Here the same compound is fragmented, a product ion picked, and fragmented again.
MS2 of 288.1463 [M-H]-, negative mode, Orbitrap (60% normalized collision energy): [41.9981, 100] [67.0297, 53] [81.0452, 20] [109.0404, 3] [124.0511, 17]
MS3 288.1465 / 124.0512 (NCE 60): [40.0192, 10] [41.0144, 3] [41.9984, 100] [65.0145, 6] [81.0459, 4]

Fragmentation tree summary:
C14H18N5O2-, minus C9H12N2O gives C5H6N3O-
1. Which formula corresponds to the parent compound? C14H19N5O2
2. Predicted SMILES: Cc1cc(=O)[nH]c(NC2CC(Cn3cccn3)CC2O)n1
